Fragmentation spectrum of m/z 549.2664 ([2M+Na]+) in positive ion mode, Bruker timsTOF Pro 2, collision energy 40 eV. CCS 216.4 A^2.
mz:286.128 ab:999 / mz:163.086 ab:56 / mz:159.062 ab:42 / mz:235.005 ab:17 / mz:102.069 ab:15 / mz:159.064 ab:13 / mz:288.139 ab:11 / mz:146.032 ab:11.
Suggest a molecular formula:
C12H17N5O2
Substructures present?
urea, pyrazole
What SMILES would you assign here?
Cc1noc(C)c1CN(C)C(=O)NCc1cc[nH]n1
